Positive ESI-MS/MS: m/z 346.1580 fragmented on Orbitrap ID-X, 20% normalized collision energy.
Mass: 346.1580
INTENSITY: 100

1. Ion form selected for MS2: [M+H]+
2. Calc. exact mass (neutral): 345.1511
3. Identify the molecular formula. C18H23N3O2S
